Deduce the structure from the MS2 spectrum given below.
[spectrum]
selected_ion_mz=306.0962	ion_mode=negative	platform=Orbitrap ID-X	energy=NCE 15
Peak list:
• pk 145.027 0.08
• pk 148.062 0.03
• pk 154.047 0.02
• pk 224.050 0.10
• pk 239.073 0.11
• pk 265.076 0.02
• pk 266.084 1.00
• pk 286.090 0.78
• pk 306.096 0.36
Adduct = [M-H]-
Formula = C14H12F3N5
Smiles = Cn1ncc2c(NCCc3ccc(F)c(F)c3F)ncnc21
